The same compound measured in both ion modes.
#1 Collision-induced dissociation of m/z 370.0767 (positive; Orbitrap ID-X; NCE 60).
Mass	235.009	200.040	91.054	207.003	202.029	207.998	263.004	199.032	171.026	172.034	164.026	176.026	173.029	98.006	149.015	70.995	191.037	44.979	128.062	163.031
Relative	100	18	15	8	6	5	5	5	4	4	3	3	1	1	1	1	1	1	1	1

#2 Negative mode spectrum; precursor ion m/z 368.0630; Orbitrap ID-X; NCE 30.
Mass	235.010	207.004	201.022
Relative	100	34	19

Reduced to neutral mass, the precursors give 369.0694 from 370.0767 as [M+H]+, 369.0703 from 368.0630 as [M-H]-.
Best-fit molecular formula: C19H16ClN3OS. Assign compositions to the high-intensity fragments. from the [M-H]- precursor, 235.010 C11H8ClN2S-. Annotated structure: O=C(CSc1ccc(-c2ccc(Cl)cc2)nn1)NCc1ccccc1.
